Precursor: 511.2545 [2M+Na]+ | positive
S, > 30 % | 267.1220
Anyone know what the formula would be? C13H16N4O. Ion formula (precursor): C26H32N8NaO2+. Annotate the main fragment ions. 267.1220 C13H16N4NaO+. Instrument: Bruker timsTOF Pro 2. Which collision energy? 20 eV. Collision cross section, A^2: 223.6.
